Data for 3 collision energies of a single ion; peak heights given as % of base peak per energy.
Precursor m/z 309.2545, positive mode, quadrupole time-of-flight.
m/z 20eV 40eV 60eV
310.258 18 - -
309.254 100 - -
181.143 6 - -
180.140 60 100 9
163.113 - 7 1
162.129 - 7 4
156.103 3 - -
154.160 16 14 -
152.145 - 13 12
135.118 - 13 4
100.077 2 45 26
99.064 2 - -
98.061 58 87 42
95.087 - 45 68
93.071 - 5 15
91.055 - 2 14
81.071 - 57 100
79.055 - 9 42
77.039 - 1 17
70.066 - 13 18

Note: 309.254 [C18H33N2O2+] is the top peak at low CE, replaced by 81.071 [C6H9+] once the energy is high.
{"adduct": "[M+H]+", "formula": "C18H32N2O2", "smiles": "C1(CC2CCCC2)CCCN1C(=O)NCCC1CCCOC1", "name": "2-(cyclopentylmethyl)-N-[2-(oxan-3-yl)ethyl]pyrrolidine-1-carboxamide"}
